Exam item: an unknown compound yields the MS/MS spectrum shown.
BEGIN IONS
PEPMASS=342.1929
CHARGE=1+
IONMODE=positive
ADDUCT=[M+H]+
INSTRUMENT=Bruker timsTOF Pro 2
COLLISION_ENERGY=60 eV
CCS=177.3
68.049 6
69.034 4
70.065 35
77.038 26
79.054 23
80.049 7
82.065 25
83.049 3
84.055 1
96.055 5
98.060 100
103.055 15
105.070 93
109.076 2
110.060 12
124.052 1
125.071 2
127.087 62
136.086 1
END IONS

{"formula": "C18H23N5O2", "name": "1-[({2-[(3-methylphenyl)methyl]-2,3-dihydro-1H-pyrazol-3-ylidene}carbamoyl)methyl]pyrrolidine-3-carboxamide", "smiles": "[nH]1ccc(=NC(=O)CN2CCC(C(N)=O)C2)n1Cc1cccc(C)c1"}
